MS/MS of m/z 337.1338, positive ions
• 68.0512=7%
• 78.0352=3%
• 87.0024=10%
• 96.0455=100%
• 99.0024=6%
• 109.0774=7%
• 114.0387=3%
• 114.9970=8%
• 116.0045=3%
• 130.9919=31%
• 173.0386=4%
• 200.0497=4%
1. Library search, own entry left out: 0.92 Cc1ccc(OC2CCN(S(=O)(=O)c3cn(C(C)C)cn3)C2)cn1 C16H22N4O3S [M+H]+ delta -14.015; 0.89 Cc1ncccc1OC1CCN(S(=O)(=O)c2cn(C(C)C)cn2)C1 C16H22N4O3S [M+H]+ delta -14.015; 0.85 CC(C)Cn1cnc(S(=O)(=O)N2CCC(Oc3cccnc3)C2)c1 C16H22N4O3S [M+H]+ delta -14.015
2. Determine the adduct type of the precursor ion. [M+H]+
3. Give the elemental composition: C15H20N4O3S
4. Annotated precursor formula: C15H21N4O3S+
5. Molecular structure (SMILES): CC(C)n1cnc(S(=O)(=O)N2CCC(Oc3cccnc3)C2)c1
6. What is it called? 3-[(1-{[1-(propan-2-yl)-1H-imidazol-4-yl]sulfonyl}pyrrolidin-3-yl)oxy]pyridine
7. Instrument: Bruker timsTOF Pro 2
8. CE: 60 eV
9. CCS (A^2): 175.2
